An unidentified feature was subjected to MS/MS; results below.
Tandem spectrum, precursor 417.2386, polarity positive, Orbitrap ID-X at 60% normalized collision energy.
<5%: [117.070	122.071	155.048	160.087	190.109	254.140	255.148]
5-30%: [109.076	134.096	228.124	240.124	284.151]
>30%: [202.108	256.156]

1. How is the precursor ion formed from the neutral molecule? [M+H]+
2. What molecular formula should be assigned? C24H28N6O
3. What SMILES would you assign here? Cc1cc(C)n(-c2ccnc(N3CCC(C(=O)N4CCc5ccccc5C4)CC3)n2)n1
4. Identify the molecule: 2-{1-[4-(3,5-DIMETHYL-1H-PYRAZOL-1-YL)PYRIMIDIN-2-YL]PIPERIDINE-4-CARBONYL}-1,2,3,4-TETRAHYDROISOQUINOLINE
